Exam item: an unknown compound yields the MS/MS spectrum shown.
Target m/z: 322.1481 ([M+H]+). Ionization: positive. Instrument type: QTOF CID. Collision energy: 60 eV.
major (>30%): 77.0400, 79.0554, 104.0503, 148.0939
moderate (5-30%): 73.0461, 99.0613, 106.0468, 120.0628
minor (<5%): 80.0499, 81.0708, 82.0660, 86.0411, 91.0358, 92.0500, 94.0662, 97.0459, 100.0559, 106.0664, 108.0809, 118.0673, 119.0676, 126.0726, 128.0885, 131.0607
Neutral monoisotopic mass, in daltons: 321.1401
Molecular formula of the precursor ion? C15H18F2N5O+
Annotate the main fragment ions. 148.0939 C7H12F2N+, 120.0628 C5H8F2N+, 119.0676 C6H9F2+, 99.0613 C6H8F+, 73.0461 C4H6F+
Annotate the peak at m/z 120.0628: C5H8F2N+
Determine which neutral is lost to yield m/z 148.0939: C8H6N4O
Formula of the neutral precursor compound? C15H17F2N5O
RDBE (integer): 9
Q: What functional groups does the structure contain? amide; benzene ring
Assigned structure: CC1(CC(F)F)CN(C(=O)Cn2nnnc2-c2ccccc2)C1
